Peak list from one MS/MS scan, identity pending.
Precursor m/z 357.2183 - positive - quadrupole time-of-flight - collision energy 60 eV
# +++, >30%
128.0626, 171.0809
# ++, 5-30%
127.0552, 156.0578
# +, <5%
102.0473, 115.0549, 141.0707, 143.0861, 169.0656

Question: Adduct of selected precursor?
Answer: [M+H]+
Question: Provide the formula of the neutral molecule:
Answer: C21H28N2O3
Question: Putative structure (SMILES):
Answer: COc1ccc(CN2CCCC(O)(CC(=O)N(C)C)C2)c2ccccc12
Question: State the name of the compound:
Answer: 2-{3-hydroxy-1-[(4-methoxynaphthalen-1-yl)methyl]piperidin-3-yl}-N,N-dimethylacetamide
